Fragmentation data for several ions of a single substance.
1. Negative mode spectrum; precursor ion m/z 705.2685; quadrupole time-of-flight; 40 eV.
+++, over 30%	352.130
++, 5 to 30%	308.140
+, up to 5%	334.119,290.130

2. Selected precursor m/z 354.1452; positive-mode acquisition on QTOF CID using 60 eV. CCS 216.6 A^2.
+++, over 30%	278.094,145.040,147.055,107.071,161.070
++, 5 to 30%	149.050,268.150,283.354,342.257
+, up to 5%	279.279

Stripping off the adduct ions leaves 353.1379 from 705.2685 as [2M-H]-, 353.1379 from 354.1452 as [M+H]+.
{"formula": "C19H19N3O4", "fragments": "from the [2M-H]- precursor, 352.130 C19H18N3O4-, 308.140 C18H18N3O2-", "smiles": "CN1CCC(=O)Nc2cc(C(=O)NCc3ccc(C(=O)O)cc3)ccc21"}
